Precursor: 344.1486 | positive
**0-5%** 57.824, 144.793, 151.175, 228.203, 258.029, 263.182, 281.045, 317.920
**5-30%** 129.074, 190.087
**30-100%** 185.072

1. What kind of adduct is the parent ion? [M+Na]+
2. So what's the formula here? C18H19N5O
3. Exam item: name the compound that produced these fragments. N,3-dimethyl-1-phenyl-N-[2-(pyrazin-2-yl)ethyl]-1H-pyrazole-4-carboxamide
4. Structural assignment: Cc1nn(-c2ccccc2)cc1C(=O)N(C)CCc1cnccn1
5. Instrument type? Bruker timsTOF Pro 2
6. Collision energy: 40 eV
7. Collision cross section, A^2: 193.1
